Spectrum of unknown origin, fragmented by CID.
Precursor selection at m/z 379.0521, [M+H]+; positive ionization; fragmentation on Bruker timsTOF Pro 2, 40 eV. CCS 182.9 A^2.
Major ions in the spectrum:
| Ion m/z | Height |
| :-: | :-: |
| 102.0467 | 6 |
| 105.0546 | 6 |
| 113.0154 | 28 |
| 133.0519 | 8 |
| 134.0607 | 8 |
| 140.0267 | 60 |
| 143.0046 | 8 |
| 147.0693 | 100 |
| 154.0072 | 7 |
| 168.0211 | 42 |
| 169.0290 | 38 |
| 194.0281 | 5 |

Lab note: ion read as [M+H]+, so M = 379.0521 - 1.0073 = 378.0448 Da.
Taking C17H15ClN2O4S from the 193 candidates at 10 ppm (+1.9 ppm error, RDBE 11).
Key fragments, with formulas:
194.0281 C9H8NO2S+, loss of C8H8ClNO2
168.0211 C8H7ClNO+, loss of C9H9NO3S
140.0267 C7H7ClN+, loss of C10H9NO4S
134.0607 C8H8NO+, loss of C9H8ClNO3S
113.0154 C6H6Cl+, loss of C11H10N2O4S
102.0467 C8H6+, loss of C9H10ClN2O4S
Q: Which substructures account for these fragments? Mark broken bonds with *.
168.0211 *N1CCOc2ccc(Cl)cc21
134.0607 *c1ccc2c(c1)N(*)CCO2
113.0154 *c1ccc(Cl)cc1*
In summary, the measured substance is O=C1NCCc2ccc(S(=O)(=O)N3CCOc4ccc(Cl)cc43)cc21, of composition C17H15ClN2O4S.
